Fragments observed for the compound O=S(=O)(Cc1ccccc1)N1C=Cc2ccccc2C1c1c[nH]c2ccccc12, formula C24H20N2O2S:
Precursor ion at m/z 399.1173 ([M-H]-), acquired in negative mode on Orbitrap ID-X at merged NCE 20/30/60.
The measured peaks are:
m/z 63.962 intensidad 16
m/z 116.050 intensidad 100
m/z 153.001 intensidad 5
m/z 155.017 intensidad 7
m/z 206.097 intensidad 25
m/z 216.081 intensidad 3
m/z 243.092 intensidad 46
m/z 244.100 intensidad 15
m/z 245.107 intensidad 2
m/z 270.059 intensidad 3
m/z 399.116 intensidad 14
